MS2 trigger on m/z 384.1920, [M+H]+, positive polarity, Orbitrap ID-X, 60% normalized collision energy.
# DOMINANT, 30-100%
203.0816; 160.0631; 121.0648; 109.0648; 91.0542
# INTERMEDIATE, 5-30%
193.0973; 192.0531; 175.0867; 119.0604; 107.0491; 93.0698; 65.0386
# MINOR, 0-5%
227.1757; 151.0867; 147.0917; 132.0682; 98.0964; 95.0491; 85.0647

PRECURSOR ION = C21H26N3O4+
FRAGMENTS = 203.0816 C11H11N2O2+; 160.0631 C9H8N2O+; 91.0542 C7H7+
FORMULA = C21H25N3O4
GROUPS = amide; lactam; alcohol; methoxy; aniline nitrogen; benzene ring
SMILES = COc1ccccc1CN(CCO)C(=O)c1ccc2c(c1)NC(=O)C(C)N2C
